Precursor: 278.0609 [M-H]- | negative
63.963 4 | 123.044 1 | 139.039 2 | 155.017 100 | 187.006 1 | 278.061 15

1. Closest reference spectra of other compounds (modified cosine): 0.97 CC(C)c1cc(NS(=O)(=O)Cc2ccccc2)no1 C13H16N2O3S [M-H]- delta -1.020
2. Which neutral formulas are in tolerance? C12H13N3O3S (+1.5 ppm), C9H17ClF3NOS (+3.7 ppm), C9H11F6NO2 (-4.4 ppm), C11H18ClNO3S (-5.1 ppm); 38 CHNOPSFCl formulas within 10 ppm
3. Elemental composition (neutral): C12H13N3O3S
4. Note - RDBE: 8
5. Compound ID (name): 3-phenylmethanesulfonyl-4-(prop-2-en-1-yl)-4,5-dihydro-1H-1,2,4-triazol-5-one
6. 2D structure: C=CCn1c(S(=O)(=O)Cc2ccccc2)n[nH]c1=O
7. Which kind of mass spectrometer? Bruker timsTOF Pro 2
8. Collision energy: 20 eV
9. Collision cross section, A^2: 158.4
